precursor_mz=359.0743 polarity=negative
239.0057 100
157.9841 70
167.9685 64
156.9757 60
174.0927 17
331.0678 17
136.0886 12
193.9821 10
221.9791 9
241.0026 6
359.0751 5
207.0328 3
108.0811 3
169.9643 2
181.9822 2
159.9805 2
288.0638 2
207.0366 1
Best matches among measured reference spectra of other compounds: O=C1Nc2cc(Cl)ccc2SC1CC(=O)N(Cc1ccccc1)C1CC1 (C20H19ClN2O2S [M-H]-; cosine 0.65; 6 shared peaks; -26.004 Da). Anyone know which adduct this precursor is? [M-H]-. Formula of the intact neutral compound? C17H17ClN4OS. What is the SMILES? C#CCCC1(CCNC(=O)CCc2nc3cc(Cl)ccc3s2)N=N1. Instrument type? Bruker timsTOF Pro 2. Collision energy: 20 eV. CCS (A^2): 181.9.
